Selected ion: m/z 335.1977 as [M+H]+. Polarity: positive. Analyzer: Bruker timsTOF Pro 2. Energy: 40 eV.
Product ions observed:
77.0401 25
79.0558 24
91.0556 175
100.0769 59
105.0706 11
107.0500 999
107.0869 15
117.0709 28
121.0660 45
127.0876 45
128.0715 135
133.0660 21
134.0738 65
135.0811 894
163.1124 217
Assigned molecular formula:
C18H26N2O4
Identify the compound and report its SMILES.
C(CC)(NC(=O)CN1CCCC1C(=O)O)c1ccccc1OCC
